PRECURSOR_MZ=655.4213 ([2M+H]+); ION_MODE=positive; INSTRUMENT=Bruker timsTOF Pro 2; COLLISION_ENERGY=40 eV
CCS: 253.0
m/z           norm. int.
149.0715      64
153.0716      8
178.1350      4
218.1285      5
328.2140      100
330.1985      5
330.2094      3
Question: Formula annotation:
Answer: C18H25N5O
Question: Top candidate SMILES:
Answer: Cc1nn(C)c(C)c1C1CCCN1C(=O)c1ccc(N(C)C)nc1
